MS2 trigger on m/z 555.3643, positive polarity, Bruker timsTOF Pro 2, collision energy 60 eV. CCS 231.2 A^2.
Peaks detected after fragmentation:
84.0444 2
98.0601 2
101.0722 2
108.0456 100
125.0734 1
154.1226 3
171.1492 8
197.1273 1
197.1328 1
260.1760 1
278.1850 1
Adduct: [2M+H]+
Formula: C15H23N3O2
Fragments: 171.1492 C9H19N2O+; 154.1226 C9H16NO+; 108.0456 C6H6NO+
Smiles: C1(NC(=O)c2[nH]ccc2C)CCC(=O)NC1C(C)(C)C
